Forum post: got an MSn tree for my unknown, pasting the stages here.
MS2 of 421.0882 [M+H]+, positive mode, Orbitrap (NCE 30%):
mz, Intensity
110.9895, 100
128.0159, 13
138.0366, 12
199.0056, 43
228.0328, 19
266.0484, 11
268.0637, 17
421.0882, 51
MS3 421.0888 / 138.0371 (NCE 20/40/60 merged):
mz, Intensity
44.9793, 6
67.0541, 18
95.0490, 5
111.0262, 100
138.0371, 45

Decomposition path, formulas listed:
C19H21N2O5S2+, minus C12H13NO5S gives C7H8NS+
FORMULA: C19H20N2O5S2
SMILES: O=C(NC1CC2CC1CN2S(=O)(=O)c1ccc2c(c1)OCCO2)c1cccs1
